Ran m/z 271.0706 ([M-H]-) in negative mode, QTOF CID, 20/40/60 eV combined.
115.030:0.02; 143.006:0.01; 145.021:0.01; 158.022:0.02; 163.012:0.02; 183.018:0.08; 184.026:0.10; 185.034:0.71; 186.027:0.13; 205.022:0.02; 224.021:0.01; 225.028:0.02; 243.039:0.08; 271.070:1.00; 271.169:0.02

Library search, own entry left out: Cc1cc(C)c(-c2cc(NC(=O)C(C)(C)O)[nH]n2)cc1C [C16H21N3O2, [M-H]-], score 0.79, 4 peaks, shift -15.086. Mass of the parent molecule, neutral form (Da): 272.0773. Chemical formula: C12H11F3N2O2. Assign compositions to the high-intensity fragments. 243.039 C10H6F3N2O2-, 185.034 C8H4F3N2-, 184.026 C8H3F3N2-, 183.018 C8H2F3N2-. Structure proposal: CCOCC(=O)Nc1ccc(C#N)c(C(F)(F)F)c1.
